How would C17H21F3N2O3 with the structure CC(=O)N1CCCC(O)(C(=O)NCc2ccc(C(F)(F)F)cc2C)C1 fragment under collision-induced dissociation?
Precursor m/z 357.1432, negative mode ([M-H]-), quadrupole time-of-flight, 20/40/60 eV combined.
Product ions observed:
strong (>30%): 357.1434 [C17H20F3N2O3-] 315.1328 [C15H18F3N2O2-] 159.0434 [C8H6F3-]
medium (5-30%): 188.0692 [C9H9F3N-] 140.0716 [C7H10NO2-]
weak (<5%): 98.0610 [C5H8NO-]
